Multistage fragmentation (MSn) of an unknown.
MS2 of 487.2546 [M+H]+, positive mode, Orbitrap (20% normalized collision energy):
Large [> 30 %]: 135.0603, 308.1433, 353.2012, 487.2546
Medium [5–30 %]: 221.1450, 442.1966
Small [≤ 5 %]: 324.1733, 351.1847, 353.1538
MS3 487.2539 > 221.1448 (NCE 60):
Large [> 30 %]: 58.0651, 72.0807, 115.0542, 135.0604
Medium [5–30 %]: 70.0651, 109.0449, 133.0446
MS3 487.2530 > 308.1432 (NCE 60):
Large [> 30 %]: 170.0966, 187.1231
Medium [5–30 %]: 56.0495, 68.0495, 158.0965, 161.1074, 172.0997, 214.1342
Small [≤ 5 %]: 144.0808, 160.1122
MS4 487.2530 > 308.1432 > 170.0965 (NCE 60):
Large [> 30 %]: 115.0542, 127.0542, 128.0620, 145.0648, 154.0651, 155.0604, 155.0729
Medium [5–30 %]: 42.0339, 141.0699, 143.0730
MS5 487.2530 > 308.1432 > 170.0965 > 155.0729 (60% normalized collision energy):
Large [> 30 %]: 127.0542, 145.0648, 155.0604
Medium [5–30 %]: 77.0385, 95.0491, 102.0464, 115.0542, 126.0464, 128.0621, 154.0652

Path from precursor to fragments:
C26H36FN4O2S+ -(C13H18N2O2S)-> C13H18FN2+
Q: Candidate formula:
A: C26H35FN4O2S
Q: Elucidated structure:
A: CN(C)C1CN(C2CCc3cccc(F)c32)CC1c1ccc(N2CCN(S(C)(=O)=O)CC2)cc1
